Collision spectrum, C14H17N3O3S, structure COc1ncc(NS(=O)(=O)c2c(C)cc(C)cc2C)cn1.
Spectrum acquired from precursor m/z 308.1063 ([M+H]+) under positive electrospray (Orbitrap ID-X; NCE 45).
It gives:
97.039 <4.4%>(C4H5N2O+) 98.047 <16.0%> 110.034 <10.3%>(C4H4N3O+) 124.050 <2.0%>(C5H6N3O+) 125.058 <100.0%>(C5H7N3O+)
